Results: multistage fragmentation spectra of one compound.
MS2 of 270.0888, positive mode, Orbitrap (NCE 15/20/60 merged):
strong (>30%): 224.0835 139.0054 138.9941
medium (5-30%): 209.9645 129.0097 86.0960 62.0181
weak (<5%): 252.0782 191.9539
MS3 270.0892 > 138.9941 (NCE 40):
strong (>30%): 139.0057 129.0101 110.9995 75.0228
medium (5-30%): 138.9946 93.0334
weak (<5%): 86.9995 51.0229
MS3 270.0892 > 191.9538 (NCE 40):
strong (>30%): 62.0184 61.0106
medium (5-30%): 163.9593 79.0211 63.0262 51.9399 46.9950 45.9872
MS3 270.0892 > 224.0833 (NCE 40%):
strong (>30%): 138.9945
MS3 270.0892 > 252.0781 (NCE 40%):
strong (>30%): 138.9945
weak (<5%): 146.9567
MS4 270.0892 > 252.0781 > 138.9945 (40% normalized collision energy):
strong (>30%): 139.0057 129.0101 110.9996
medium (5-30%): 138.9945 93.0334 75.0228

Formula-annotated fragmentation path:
C13H17ClNO3+ -(C6H13NO2)-> C7H4ClO+
C13H17ClNO3+ -(CH2O2)-> C12H15ClNO+
C13H17ClNO3+ -(H2O)-> C13H15ClNO2+ -(C6H11NO)-> C7H4ClO+
What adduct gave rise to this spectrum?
[M+H]+
Formula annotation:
C13H16ClNO3
2D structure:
CC(C)CC(NC(=O)c1ccccc1Cl)C(=O)O
